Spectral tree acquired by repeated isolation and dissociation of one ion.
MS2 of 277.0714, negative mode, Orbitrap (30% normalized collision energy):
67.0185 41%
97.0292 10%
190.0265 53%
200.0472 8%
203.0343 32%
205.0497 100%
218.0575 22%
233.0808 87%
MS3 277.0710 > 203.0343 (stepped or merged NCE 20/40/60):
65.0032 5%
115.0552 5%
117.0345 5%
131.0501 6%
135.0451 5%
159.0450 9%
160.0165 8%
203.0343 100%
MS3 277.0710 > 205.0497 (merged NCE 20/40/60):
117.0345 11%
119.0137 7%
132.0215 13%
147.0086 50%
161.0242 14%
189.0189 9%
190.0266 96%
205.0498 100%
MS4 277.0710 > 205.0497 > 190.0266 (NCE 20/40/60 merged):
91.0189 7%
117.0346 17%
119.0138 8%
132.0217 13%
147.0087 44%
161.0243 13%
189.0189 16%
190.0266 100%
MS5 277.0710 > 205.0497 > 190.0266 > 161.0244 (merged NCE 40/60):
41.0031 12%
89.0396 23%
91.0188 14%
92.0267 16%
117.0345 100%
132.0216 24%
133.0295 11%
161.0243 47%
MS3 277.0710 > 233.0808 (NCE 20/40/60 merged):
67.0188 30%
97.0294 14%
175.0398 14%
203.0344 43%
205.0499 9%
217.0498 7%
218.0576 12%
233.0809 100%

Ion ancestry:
C14H13O6- -(C3H6O2)-> C11H7O4-
C14H13O6- -(C3H4O2)-> C11H9O4- -(CH3)-> C10H6O4- -(CHO)-> C9H5O3-
C14H13O6- -(CO2)-> C13H13O4-
- State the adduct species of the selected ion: [M-H]-
- What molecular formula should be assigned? C14H14O6
- Structural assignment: COc1cc(OC)c2c(=O)cc(CCC(=O)O)oc2c1
